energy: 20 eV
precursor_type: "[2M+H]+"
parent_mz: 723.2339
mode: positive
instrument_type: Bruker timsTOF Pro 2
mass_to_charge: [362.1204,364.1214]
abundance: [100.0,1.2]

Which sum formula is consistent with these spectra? C19H17F2NO4
